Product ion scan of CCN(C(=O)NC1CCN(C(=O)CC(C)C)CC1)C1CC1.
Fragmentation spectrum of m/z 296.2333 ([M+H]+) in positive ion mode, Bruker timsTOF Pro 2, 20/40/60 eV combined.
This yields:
s (>30%): 86.098 [C5H12N+], 112.077 [C6H10NO+], 127.088 [C6H11N2O+], 211.145 [C11H19N2O2+] | m (5-30%): 84.046 [C4H6NO+], 84.082 [C5H10N+], 212.177 [C11H22N3O+], 296.234 [C16H30N3O2+] | w (<5%): 167.155 [C10H19N2+]
CCS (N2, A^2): 173.7
